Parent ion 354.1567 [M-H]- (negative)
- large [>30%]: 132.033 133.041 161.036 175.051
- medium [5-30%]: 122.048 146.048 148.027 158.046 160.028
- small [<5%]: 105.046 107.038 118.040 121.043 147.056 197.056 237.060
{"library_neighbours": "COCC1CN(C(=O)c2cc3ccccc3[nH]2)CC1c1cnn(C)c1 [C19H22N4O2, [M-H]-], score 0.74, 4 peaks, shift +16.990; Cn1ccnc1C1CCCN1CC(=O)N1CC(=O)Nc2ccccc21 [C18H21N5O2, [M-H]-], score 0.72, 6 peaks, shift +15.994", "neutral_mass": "355.1644", "candidate_formulas": "C18H21N5O3 (-1.3 ppm), C17H25NO7 (+2.5 ppm), C15H27F2NO4S (+3.1 ppm), C8H22ClF4N9 (+4.8 ppm), C12H27FN5O2PS (+9.2 ppm); 47 CHNOPSFCl formulas within 10 ppm", "formula": "C18H21N5O3", "fragments": "175.051 C9H7N2O2-; 161.036 C8H5N2O2-; 133.041 C7H5N2O-; 105.046 C6H5N2-", "name": "N-[2-({[3-(1,5-dimethyl-1H-pyrazol-4-yl)-1,2-oxazol-5-yl]methyl}amino)-4-methoxyphenyl]acetamide", "smiles": "COc1ccc(NC(C)=O)c(NCc2cc(-c3cnn(C)c3C)no2)c1", "instrument": "Bruker timsTOF Pro 2", "collision_energy": "60 eV", "ccs": "200.1"}
